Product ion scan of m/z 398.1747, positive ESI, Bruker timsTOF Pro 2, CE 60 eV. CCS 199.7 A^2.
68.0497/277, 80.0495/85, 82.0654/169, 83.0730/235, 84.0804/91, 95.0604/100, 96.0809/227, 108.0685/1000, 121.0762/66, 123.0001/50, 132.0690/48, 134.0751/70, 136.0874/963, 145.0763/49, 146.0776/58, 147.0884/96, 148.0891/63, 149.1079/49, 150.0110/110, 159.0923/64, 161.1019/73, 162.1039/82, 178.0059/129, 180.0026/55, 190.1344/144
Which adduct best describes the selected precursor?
[M+H]+
Neutral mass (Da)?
397.1669
Neutral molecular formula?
C21H24ClN5O
Parent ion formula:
C21H25ClN5O+
Identify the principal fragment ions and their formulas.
136.0874 C7H10N3+, 108.0685 C6H8N2+, 68.0497 C4H6N+
Annotation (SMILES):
Cc1cc(CN2CCC(N(C)C(=O)c3[nH]c4ccccc4c3Cl)CC2)ncn1
What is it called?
3-chloro-N-methyl-N-{1-[(6-methylpyrimidin-4-yl)methyl]piperidin-4-yl}-1H-indole-2-carboxamide
